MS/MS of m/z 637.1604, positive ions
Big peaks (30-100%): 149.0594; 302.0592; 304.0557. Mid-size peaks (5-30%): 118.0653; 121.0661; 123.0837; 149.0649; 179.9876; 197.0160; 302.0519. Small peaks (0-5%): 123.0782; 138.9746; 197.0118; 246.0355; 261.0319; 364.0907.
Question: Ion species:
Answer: [2M+H]+
Question: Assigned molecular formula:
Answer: C16H15ClN2O3
Question: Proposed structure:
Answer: COc1cc(C(=O)Nc2ccc(Cl)c(C(N)=O)c2)ccc1C
Question: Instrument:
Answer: Bruker timsTOF Pro 2
Question: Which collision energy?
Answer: 60 eV
Question: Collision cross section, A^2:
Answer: 239.7
